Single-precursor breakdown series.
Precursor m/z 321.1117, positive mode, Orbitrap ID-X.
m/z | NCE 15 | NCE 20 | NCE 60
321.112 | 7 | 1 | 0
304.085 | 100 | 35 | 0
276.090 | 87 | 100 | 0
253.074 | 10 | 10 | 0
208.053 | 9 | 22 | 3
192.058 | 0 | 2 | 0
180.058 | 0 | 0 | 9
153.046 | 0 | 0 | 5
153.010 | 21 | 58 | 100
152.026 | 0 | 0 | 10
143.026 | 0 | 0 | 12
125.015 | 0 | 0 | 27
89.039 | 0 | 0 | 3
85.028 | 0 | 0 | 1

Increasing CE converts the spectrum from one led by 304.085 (C15H15ClN3O2+) to one led by 153.010 (C8H6ClO+).
ADDUCT: [M+H]+
FORMULA: C15H17ClN4O2
SMILES: Cc1cc(C(=O)NC(C)(Cn2cccn2)C(N)=O)ccc1Cl
